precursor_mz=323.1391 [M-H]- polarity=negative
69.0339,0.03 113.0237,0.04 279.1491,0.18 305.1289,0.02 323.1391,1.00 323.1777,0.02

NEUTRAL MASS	324.1474
CANDIDATE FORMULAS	C15H24F3O2P (-0.7 ppm), C12H25FN4OS2 (+3.1 ppm), C19H20N2O3 (-3.1 ppm); 21 CHNOPSFCl formulas within 5 ppm
FORMULA	C19H20N2O3
FRAGMENTS	279.1491 C18H19N2O-; 113.0237 C5H5O3-; 69.0339 C4H5O-
SMILES	CCn1c2ccccc2c2cc(NC(=O)CCCC(=O)O)ccc21
INSTRUMENT	Orbitrap ID-X
COLLISION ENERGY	NCE 20
